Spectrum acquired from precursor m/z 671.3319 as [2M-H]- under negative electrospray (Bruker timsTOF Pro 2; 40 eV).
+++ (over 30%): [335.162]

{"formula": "C18H20N6O", "precursor_ion": "C36H39N12O2-", "fragments": "335.162 C18H19N6O-"}
